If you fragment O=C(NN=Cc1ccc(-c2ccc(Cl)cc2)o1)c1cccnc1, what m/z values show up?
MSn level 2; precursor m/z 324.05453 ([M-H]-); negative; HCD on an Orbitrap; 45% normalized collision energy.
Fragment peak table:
41.99809: 87 [CNO-];
103.02974: 34 [C6H3N2-];
145.04031: 28;
172.05134: 83;
178.00613: 65;
184.05118: 39 [C10H6N3O-];
204.02183: 35 [C11H7ClNO-];
217.01698: 100 [C11H6ClN2O-]
